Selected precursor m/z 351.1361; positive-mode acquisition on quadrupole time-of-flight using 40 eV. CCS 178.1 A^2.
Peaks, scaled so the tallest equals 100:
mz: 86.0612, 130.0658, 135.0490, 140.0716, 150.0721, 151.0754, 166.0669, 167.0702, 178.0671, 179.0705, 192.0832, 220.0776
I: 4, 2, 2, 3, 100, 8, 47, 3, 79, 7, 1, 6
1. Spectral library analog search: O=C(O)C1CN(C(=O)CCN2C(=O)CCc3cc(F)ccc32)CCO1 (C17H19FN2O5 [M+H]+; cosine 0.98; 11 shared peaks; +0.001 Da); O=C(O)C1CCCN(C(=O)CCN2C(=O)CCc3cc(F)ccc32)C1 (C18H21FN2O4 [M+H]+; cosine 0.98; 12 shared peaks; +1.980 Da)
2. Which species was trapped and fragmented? [M+H]+
3. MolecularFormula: C17H19FN2O5
4. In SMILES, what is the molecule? O=C(O)C1COCCN1C(=O)CCN1C(=O)CCc2cc(F)ccc21
